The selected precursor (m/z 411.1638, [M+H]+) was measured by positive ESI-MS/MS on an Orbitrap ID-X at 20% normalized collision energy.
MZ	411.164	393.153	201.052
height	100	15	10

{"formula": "C19H21F3N4O3", "fragments": "393.153 C19H20F3N4O2+; 201.052 C10H8F3O+", "rdbe": "10", "smiles": "O=C(Nc1ccn(CC(=O)N2CCOCC2)n1)c1ccccc1CCC(F)(F)F"}
